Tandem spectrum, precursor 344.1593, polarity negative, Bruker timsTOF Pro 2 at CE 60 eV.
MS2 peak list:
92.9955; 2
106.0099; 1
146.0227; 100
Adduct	[M-H]-
Formula	C16H22F3N3O2
Precursor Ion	C16H21F3N3O2-
Rdbe	6
Smiles	CC(C)CN1CCOC(CNC(=O)c2cccnc2C(F)(F)F)C1
